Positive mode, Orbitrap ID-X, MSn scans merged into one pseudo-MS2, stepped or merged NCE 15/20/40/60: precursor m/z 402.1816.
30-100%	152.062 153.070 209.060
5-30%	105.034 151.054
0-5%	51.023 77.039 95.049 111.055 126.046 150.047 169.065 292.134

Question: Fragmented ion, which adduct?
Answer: [M+H]+
Question: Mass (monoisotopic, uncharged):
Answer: 401.1739
Question: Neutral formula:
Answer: C24H23N3O3
Question: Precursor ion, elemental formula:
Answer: C24H24N3O3+
Question: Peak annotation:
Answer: 209.060 C14H9O2+, 153.070 C12H9+, 152.062 C12H8+, 151.054 C12H7+, 105.034 C7H5O+
Question: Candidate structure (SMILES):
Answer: Cc1nccc(OC2CCN(C(=O)c3ccccc3C(=O)c3ccccc3)CC2)n1
